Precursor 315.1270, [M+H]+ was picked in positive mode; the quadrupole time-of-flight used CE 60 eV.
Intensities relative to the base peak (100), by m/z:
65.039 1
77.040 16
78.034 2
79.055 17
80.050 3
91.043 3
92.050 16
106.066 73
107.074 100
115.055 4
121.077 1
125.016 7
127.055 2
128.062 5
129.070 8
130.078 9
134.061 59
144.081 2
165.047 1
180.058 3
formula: C18H19ClN2O
smiles: Cc1ccc(CC(=O)N2CCCC2c2ccc(Cl)cc2)cn1
